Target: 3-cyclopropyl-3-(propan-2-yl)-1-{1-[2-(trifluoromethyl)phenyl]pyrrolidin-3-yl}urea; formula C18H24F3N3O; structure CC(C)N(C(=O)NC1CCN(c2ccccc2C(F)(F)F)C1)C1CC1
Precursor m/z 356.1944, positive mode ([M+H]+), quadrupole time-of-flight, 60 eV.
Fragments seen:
(84.0446, 11) C4H6NO+
(127.0358, 32) C7H5F2+
(127.0548, 9) C10H7+
(145.0266, 72) C7H4F3+
(148.0566, 10)
(154.0470, 41)
(154.0658, 62)
(166.0464, 13) C9H6F2N+
(172.0399, 100)
(174.0717, 38) C11H9FN+
(194.0783, 39)
(214.0852, 45) C11H11F3N+
